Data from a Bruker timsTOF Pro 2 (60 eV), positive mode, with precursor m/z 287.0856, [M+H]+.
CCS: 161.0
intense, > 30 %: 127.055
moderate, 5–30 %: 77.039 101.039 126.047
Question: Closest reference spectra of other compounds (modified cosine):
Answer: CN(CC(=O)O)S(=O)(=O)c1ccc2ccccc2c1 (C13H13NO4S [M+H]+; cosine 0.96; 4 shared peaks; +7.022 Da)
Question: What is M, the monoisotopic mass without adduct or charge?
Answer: 286.0776
Question: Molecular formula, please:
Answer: C15H14N2O2S
Question: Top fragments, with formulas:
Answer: 127.055 C10H7+, 126.047 C10H6+, 77.039 C6H5+
Question: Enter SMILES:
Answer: Cc1cc(C)n(S(=O)(=O)c2ccc3ccccc3c2)n1
